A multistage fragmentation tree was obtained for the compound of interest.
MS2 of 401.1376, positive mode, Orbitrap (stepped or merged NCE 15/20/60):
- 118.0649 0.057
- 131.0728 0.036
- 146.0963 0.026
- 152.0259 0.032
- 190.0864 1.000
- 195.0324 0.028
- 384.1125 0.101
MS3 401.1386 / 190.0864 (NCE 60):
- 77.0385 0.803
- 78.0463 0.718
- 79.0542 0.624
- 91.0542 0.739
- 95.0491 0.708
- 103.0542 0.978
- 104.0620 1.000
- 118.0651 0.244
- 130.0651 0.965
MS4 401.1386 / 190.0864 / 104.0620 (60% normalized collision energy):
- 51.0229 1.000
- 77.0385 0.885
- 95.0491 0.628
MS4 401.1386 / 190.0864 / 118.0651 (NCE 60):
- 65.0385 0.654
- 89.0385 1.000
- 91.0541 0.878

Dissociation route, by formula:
C20H22ClN4O3+, minus C9H10ClN3O gives C11H12NO2+, minus C3H4NO2 gives C8H8+
C20H22ClN4O3+, minus C9H10ClN3O gives C11H12NO2+, minus C3H4O2 gives C8H8N+
Q: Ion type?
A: [M+NH4]+
Q: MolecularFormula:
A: C20H18ClN3O3
Q: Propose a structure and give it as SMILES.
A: CC(NC(=O)c1cc2cc(Cl)ccc2[nH]1)c1cccc(N2CCOC2=O)c1
